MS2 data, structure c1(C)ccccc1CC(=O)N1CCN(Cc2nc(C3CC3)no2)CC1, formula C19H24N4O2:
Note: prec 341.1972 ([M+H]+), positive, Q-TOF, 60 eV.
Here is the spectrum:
[
105.0702  100 C8H9+
99.0919  17 C5H11N2+
70.0653  10 C4H8N+
77.0387  9 C6H5+
79.0544  9 C6H7+
103.0545  7 C8H7+
84.0681  4 C4H8N2+
]
CCS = 187.6
